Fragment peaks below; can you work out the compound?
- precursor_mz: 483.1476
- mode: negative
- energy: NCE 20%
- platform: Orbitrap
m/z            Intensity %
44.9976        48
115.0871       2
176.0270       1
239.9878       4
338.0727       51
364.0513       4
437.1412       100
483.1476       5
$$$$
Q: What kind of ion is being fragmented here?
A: [M+HCOO]-
Q: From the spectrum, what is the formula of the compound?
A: C20H27ClN4O3S
Q: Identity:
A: 1-{1-[5-(4-CHLOROPHENYL)-4-METHYL-1,1-DIOXIDO-3-ISOTHIAZOLYL]-4-PIPERIDINYL}-3-(2-METHYL-2-PROPANYL)UREA
Q: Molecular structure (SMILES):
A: c1cc(Cl)ccc1C1=C(C)C(N2CCC(NC(=O)NC(C)(C)C)CC2)=NS1(=O)=O
